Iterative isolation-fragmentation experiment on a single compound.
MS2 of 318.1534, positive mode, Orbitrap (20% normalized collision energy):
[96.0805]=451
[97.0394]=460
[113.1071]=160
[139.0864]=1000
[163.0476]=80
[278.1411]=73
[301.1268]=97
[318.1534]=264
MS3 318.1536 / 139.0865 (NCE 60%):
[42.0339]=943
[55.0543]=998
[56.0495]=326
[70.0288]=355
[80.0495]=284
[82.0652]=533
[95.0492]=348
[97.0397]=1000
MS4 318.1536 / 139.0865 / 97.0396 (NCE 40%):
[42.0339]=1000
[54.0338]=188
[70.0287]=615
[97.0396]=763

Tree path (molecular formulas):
C13H19F3N5O+, minus C6H8F3N3 gives C7H11N2O+, minus C3H6 gives C4H5N2O+
- Precursor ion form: [M+H]+
- Candidate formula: C13H18F3N5O
- Suggested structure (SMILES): Cn1nc(C(F)(F)F)cc1CNC(=O)N1CC2CCC2(N)C1
